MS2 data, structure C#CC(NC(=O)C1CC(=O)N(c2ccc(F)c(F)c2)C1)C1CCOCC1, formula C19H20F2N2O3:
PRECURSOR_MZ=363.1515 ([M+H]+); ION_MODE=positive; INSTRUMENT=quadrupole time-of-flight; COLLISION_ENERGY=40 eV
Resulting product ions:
strong (>30%): 142.0467 [C7H6F2N+]
medium (5-30%): 77.0386 [C6H5+] 91.0547 [C7H7+] 168.0621 [C9H8F2N+] 196.0577 [C10H8F2NO+]
weak (<5%): 67.0542 [C5H7+] 79.0544 [C6H7+] 83.0489 [C5H7O+] 93.0702 [C7H9+] 95.0854 [C7H11+] 100.0390 [C4H6NO2+] 105.0699 [C8H9+] 114.0274 [C6H4F2+] 123.0806 [C8H11O+] 140.0308 [C7H4F2N+]
